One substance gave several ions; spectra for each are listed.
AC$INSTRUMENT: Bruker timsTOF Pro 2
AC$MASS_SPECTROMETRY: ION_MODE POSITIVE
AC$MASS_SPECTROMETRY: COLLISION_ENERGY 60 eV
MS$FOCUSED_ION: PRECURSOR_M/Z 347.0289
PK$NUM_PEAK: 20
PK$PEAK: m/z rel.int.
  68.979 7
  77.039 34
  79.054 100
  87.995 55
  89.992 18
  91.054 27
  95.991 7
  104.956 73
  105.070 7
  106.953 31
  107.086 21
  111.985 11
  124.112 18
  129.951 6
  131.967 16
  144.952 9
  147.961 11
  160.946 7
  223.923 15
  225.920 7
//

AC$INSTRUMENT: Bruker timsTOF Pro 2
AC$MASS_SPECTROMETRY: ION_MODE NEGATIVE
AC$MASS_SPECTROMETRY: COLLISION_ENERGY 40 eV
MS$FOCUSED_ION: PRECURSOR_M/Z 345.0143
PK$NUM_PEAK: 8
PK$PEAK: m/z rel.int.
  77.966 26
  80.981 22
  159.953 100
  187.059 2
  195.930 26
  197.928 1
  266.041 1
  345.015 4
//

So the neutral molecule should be 346.0216 from 347.0289 as [M+H]+, 346.0216 from 345.0143 as [M-H]-.
FORMULA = C13H15ClN2O3S2
FRAGMENTS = from the [M-H]- precursor, 195.930 C4H3ClNO2S2-; 159.953 C4H2NO2S2-; 80.981 C4HS-; 77.966 NO2S-
SMILES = NS(=O)(=O)c1sc(Cl)cc1C(=O)NC1C2C3CCC(C3)C12
NAME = 5-chloro-2-sulfamoyl-N-{tricyclo[3.2.1.0,2,4]octan-3-yl}thiophene-3-carboxamide
